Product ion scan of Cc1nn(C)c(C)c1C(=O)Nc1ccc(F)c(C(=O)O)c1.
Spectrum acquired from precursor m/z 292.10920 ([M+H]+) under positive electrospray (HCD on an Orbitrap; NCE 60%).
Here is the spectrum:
mz:56.04929 int:4
mz:68.04925 int:2
mz:70.06486 int:6
mz:79.05396 int:3 [C6H7+]
mz:106.02860 int:4 [C6H4NO+]
mz:111.09149 int:20 [C6H11N2+]
mz:137.07090 int:100 [C7H9N2O+]
mz:152.03426 int:10
